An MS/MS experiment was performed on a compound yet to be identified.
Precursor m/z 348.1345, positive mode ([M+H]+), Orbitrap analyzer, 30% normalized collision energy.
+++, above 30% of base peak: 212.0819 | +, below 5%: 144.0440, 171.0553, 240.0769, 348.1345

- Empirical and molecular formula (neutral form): C20H17N3O3
- Tentative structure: COc1ccc(C(=O)Cn2c(-c3nnc(C)o3)cc3ccccc32)cc1
